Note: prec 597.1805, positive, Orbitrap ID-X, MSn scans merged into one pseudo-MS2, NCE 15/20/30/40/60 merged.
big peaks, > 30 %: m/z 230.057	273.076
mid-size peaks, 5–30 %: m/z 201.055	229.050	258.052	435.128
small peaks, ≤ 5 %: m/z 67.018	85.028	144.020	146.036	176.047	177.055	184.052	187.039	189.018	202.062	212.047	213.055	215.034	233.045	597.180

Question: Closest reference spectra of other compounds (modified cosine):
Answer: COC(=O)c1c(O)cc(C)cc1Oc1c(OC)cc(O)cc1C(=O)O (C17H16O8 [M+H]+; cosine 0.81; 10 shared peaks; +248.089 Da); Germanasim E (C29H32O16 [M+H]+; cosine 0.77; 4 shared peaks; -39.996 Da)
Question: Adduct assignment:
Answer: [M+H]+
Question: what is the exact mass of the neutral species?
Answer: 596.1741
Question: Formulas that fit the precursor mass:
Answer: C27H32O15 (-1.5 ppm), C25H38Cl2F4O5S (-3.5 ppm), C19H32F4N6O7S2 (+3.7 ppm), C37H34Cl2OS (+4.2 ppm); 429 CHNOPSFCl formulas within 5 ppm
Question: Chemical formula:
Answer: C27H32O15
Question: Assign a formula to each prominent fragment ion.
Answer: 435.128 C21H23O10+, 273.076 C15H13O5+, 230.057 C13H10O4+
Question: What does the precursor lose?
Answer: C6H10O5 (an anhydrohexose) to 435.128
Question: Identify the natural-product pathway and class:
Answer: Polyketides; Xanthones; Methyl xanthones
Question: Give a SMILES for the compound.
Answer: COc1cc(OC2OC(COC3OC(CO)C(O)C(O)C3O)C(O)C(O)C2O)c2c(c1)cc(O)c1c(=O)cc(C)oc12
Question: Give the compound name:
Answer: Isorubrofusarin-6-O-|A-gentiobioside
Question: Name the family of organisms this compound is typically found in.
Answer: Fabaceae
